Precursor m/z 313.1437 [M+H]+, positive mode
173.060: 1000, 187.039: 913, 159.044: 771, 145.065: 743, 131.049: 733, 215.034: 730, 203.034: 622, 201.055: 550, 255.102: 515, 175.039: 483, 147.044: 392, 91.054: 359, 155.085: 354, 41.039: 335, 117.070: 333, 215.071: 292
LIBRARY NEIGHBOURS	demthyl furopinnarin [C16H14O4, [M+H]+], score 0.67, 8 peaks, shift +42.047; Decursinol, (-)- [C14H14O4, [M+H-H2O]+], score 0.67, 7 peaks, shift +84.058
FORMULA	C19H20O4
SMILES	C=CC(C)(C)c1c2c(c(O)c3ccc(=O)oc13)C=CC(C)(C)O2
NAME	nor-Dentatin
MAIN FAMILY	Rutaceae
INSTRUMENT	Orbitrap ID-X
COLLISION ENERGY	60% (normalized)
